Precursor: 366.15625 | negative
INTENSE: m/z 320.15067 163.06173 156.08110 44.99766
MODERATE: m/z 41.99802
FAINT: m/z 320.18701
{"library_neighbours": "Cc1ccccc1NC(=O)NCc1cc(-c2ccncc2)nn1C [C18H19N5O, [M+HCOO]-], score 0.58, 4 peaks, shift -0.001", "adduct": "[M+HCOO]-", "formula": "C18H19N5O", "smiles": "c1cccn1C(C(=O)NCCNc1ncccn1)c1ccccc1", "instrument": "Orbitrap ID-X", "collision_energy": "stepped or merged NCE 15/20/60"}
